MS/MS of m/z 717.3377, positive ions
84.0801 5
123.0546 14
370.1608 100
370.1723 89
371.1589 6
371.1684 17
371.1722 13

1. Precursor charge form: [2M+Na]+
2. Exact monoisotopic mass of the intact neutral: 347.1746
3. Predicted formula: C20H21N5O
4. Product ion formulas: 123.0546 C6H7N2O+
5. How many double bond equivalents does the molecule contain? 13
6. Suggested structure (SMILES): O=C(c1cccnc1NCCCn1cccn1)N1CCc2ccccc21
7. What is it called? 3-(2,3-dihydro-1H-indole-1-carbonyl)-N-[3-(1H-pyrazol-1-yl)propyl]pyridin-2-amine
8. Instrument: Bruker timsTOF Pro 2
9. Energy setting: 60 eV
10. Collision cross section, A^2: 256.7
